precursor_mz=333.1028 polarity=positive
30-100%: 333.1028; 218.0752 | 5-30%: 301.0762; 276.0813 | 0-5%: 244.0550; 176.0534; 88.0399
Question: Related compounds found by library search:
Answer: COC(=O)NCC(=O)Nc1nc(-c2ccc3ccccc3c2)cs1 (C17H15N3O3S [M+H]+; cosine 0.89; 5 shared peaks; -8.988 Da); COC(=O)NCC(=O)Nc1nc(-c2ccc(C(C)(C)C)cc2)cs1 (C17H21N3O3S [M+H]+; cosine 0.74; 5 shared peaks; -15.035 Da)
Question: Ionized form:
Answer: [M+H]+
Question: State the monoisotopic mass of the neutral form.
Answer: 332.0943
Question: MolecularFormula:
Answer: C15H16N4O3S
Question: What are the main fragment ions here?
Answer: 301.0762 C14H13N4O2S+; 244.0550 C12H10N3OS+; 218.0752 C11H12N3S+
Question: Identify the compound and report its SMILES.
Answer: COC(=O)NCC(=O)Nc1nnc(C2(c3ccccc3)CC2)s1
Question: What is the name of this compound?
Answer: methyl N-({[5-(1-phenylcyclopropyl)-1,3,4-thiadiazol-2-yl]carbamoyl}methyl)carbamate
Question: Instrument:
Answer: Bruker timsTOF Pro 2
Question: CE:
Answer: 20 eV
